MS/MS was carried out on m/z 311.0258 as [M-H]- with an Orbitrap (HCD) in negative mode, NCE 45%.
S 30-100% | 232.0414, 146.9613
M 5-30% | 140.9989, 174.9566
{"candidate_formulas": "C11H15ClFO5P (+0.4 ppm), C10H17Cl2F3OS (+0.5 ppm), C13H13ClN2O3S (-1.5 ppm); 50 CHNOPSFCl formulas within 5 ppm", "formula": "C13H13ClN2O3S", "smiles": "COc1cc(S(=O)(=O)Nc2cccc(C)n2)ccc1Cl"}
